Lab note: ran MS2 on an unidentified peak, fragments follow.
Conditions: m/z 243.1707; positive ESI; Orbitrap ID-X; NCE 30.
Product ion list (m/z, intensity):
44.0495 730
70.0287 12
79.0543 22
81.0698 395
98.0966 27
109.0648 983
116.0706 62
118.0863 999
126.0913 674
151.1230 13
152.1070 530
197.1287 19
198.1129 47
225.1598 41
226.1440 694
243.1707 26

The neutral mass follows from [M+H]+ as 243.1707 - 1.0073 = 242.1634 Da.
Formula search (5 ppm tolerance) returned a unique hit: C12H22N2O3 [+1.6 ppm; RDBE 3].
So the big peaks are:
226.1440 C12H20NO3+, loss of ammonia (H3N)
198.1129 C10H16NO3+, loss of C2H7N
152.1070 C9H14NO+, loss of C3H9NO2
126.0913 C7H12NO+, loss of C5H11NO2
118.0863 C5H12NO2+, loss of C7H11NO
116.0706 C5H10NO2+, loss of C7H13NO
109.0648 C7H9O+, loss of C5H14N2O2
81.0698 C6H9+, loss of C6H14N2O3
44.0495 C2H6N+, loss of C10H17NO3
ID: CCOC(=O)C(C)NC(=O)C1CCCC1CN  FORMULA: C12H22N2O3
